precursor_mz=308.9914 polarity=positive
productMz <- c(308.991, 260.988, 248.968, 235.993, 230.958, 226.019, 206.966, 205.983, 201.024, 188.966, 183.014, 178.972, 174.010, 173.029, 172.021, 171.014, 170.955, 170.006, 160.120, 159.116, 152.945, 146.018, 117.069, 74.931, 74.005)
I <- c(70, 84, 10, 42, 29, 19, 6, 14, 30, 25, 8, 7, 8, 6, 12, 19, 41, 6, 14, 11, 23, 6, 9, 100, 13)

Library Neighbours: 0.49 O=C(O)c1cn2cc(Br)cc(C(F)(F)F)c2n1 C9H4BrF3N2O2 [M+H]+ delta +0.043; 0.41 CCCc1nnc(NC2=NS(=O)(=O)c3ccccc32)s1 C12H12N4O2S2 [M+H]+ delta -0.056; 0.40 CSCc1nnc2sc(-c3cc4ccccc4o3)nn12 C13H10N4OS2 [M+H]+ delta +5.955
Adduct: [M+H]+
Neutral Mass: 307.9845
Candidate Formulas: C11H2F6N2S (-0.5 ppm), C11H11ClFO3PS (+0.7 ppm), C13H9ClN2OS2 (-1.2 ppm), C11H5N2O7P (+2.2 ppm), C8H6F2N4O3S2 (-2.6 ppm); 41 CHNOPSFCl formulas within 5 ppm
Formula: C13H9ClN2OS2
Fragments: 260.988 C12H6ClN2OS+; 226.019 C12H6N2OS+
Smiles: CSc1nc2scc(-c3ccc(Cl)cc3)c2c(=O)[nH]1
Instrument: Orbitrap ID-X, MSn scans merged into one pseudo-MS2
Collision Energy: merged NCE 20/40/45/60
